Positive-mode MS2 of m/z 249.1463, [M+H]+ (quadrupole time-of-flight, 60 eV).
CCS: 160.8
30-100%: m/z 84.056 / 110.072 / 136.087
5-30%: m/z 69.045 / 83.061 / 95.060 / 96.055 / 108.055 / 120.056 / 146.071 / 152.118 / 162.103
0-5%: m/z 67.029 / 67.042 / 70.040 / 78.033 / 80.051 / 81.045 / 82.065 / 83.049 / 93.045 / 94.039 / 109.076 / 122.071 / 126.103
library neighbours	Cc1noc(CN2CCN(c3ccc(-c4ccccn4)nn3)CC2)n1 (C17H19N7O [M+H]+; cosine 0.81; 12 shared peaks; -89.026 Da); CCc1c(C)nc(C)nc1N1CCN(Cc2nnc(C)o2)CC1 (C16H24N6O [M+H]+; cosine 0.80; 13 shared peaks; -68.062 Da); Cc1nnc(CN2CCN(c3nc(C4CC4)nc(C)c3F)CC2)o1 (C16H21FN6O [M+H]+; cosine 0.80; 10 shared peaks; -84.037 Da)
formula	C11H16N6O
fragments	146.071 C8H8N3+; 136.087 C7H10N3+; 120.056 C6H6N3+; 110.072 C5H8N3+; 84.056 C3H6N3+
groups	amide, pyrazole
smiles	CC(C)c1cc(NC(=O)C(C)n2cncn2)[nH]n1
